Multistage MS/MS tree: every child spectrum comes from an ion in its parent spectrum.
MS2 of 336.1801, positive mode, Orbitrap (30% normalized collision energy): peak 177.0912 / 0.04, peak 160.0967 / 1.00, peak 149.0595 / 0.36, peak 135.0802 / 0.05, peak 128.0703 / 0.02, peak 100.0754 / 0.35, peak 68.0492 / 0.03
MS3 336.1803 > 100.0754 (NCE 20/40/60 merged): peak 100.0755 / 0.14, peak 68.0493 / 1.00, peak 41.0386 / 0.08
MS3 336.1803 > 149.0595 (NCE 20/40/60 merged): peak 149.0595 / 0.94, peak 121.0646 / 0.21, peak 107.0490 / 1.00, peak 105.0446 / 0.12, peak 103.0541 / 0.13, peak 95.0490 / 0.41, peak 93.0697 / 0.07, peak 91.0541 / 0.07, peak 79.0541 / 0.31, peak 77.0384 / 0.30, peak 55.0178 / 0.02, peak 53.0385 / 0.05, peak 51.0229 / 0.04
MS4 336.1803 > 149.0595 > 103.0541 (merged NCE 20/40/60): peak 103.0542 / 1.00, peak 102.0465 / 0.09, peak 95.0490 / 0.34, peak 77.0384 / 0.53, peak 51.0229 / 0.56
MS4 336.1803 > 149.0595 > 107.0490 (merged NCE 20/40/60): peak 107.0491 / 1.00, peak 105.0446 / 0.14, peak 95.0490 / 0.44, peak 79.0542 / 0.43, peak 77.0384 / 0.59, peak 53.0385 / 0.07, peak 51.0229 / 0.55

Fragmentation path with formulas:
C18H26NO5+ -(C13H16O4)-> C5H10NO+
C18H26NO5+ -(C9H17NO3)-> C9H9O2+ -(CH2O2)-> C8H7+
C18H26NO5+ -(C9H17NO3)-> C9H9O2+ -(C2H2O)-> C7H7O+
Q: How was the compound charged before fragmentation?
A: [M+H]+
Q: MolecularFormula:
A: C18H25NO5
Q: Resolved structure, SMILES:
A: CCOc1ccccc1CCC(=O)N1CC(OC)CC1C(=O)OC
